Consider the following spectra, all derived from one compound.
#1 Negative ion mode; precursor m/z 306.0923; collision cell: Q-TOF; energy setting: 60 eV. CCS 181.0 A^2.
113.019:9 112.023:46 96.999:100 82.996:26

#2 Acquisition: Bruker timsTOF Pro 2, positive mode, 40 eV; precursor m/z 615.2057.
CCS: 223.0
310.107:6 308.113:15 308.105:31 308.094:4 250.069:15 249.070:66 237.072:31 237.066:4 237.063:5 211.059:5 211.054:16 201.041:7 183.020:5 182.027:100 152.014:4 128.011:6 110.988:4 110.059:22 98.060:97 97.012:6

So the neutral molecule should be 307.0996 from 306.0923 as [M-H]-; 307.0992 from 615.2057 as [2M+H]+.
Formula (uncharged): C14H17N3O3S. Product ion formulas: from the [2M+H]+ precursor, 182.027 C8H8NO2S+; 110.988 C5H3OS+; 110.059 C6H8NO+; 98.060 C5H8NO+; 97.012 C5H5S+. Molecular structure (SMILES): CC(=O)NCc1ccc(C(=O)NCc2c(C)noc2C)s1.
